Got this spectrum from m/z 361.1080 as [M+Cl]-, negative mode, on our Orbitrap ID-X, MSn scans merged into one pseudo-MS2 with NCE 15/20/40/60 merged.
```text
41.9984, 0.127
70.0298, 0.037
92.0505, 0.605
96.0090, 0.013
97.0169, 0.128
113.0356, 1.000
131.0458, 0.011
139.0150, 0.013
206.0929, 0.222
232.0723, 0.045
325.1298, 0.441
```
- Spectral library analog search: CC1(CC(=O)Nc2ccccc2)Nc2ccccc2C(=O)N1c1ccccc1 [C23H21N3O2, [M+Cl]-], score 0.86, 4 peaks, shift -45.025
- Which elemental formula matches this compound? C17H18N4O3
- Annotate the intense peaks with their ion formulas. 325.1298 C17H17N4O3-, 232.0723 C11H10N3O3-, 206.0929 C10H12N3O2-, 113.0356 C4H5N2O2-, 92.0505 C6H6N-, 70.0298 C3H4NO-, 41.9984 CNO-
- Which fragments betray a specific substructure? 41.9984 = cyanate
- Can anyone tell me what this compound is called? 2-(4-anilino-4-oxobutanoyl)-N-phenylhydrazinecarboxamide
- Proposed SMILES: O=C(CCC(=O)Nc1ccccc1)NNC(=O)Nc1ccccc1
